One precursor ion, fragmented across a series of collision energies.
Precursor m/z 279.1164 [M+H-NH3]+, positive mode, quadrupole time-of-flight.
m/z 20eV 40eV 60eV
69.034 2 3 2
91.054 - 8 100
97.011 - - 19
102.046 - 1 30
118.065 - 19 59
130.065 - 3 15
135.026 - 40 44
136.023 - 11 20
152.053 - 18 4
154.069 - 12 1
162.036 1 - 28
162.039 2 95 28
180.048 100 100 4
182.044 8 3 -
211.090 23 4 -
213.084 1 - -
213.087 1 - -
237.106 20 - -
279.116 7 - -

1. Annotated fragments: 237.106 C12H17N2OS+, 211.090 C10H15N2OS+, 180.048 C9H10NOS+, 162.039 C9H8NS+, 162.036 C9H8NS+, 154.069 C8H12NS+, 152.053 C8H10NS+, 136.023 C7H6NS+
2. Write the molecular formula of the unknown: C14H21N3O2S
3. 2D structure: CC(CC(N)=O)N(C)C(=O)c1scnc1C1CCCC1
